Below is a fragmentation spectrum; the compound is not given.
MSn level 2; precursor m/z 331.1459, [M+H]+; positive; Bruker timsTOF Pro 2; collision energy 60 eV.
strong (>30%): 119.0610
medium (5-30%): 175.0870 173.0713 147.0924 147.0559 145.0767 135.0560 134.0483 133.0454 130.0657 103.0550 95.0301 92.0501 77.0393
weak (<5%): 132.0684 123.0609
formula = C18H19FN2O3
smiles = c1cc(F)ccc1OCC(O)Cn1c(=O)n(CC)c2ccccc21
name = 1-ethyl-3-[3-(4-fluorophenoxy)-2-hydroxypropyl]-2,3-dihydro-1H-1,3-benzodiazol-2-one
